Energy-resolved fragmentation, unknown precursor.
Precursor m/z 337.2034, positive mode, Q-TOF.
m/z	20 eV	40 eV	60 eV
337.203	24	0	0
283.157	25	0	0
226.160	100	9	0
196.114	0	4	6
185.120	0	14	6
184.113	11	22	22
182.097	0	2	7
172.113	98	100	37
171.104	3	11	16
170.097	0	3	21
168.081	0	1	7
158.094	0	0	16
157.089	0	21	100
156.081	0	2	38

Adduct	[M+H]+
Fragments	283.157 C16H19N4O+, 172.113 C12H14N+, 171.104 C12H13N+, 170.097 C12H12N+, 157.089 C11H11N+, 156.081 C11H10N+
Formula	C20H24N4O
Smiles	Cc1ccc2c(CCNC(=O)c3ccnn3C3CCC3)cn(C)c2c1
